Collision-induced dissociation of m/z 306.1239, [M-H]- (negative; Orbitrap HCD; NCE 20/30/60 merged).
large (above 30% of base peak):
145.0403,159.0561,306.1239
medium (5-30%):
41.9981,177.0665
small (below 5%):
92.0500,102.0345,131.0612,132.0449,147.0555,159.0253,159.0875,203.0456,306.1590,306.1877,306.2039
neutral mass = 307.1321
precursor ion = C18H16N3O2-
fragments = 159.0561 C9H7N2O-; 145.0403 C8H5N2O-; 41.9981 CNO-
diagnostic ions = 41.9981 = cyanate
formula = C18H17N3O2
rdbe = 12
groups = amide, benzene ring, pyrimidine
smiles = Cc1cc(C)cc(NC(=O)Cn2cnc3ccccc3c2=O)c1
name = N-(3,5-dimethylphenyl)-2-(4-oxo-3(4H)-quinazolinyl)acetamide
